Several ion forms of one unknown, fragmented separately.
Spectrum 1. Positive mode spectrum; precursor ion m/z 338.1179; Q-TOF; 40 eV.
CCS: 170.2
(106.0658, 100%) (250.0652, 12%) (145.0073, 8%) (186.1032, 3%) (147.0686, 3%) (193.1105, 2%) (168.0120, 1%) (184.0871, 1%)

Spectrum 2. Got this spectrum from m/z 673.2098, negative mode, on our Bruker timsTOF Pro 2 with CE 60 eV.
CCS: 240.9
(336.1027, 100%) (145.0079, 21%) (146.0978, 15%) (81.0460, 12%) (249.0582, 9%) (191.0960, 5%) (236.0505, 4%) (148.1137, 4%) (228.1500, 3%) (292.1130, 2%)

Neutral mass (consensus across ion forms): 337.1106 from 338.1179 as [M+H]+; 337.1085 from 673.2098 as [2M-H]-
formula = C15H19N3O4S
fragments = from the [M+H]+ precursor, 250.0652 C11H12N3O2S+; 145.0073 C4H5N2O2S+; 106.0658 C7H8N+
smiles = CCC(Cc1ccc(NS(=O)(=O)c2ccn(C)n2)cc1)C(=O)O
